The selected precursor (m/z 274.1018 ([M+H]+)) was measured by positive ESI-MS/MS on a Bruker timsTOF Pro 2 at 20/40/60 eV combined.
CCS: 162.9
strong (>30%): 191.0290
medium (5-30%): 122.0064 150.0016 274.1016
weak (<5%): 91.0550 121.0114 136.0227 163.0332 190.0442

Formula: C14H15N3OS
Smiles: Cn1cc(C(=O)N2CC3(CC3)C2)c(-c2cccs2)n1
